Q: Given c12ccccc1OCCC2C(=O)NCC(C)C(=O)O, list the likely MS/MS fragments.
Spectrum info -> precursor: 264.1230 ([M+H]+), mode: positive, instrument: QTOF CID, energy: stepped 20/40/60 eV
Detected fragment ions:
77.0391 11 C6H5+
79.0545 10 C6H7+
86.0603 15 C4H8NO+
103.0548 11 C8H7+
105.0704 60 C8H9+
133.0654 100 C9H9O+
190.0867 11 C11H12NO2+
246.1126 33 C14H16NO3+
Collision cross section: 158.0
